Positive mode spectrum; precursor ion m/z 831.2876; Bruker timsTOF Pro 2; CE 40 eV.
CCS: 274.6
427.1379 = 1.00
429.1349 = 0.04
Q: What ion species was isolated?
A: [2M+Na]+
Q: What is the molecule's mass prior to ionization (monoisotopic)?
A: 404.1485
Q: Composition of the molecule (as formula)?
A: C22H20N4O4
Q: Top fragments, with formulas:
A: 427.1379 C22H20N4NaO4+
